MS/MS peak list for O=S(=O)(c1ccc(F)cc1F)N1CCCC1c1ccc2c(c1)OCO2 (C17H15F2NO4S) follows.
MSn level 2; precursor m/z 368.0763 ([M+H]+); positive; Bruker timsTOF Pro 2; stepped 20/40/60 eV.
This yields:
#1 peak_mz:91.054 I:12
#2 peak_mz:113.020 I:4
#3 peak_mz:115.055 I:24
#4 peak_mz:117.071 I:80
#5 peak_mz:127.055 I:5
#6 peak_mz:129.015 I:3
#7 peak_mz:145.066 I:38
#8 peak_mz:175.076 I:100
#9 peak_mz:176.982 I:9
#10 peak_mz:246.040 I:10
CCS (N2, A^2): 167.7
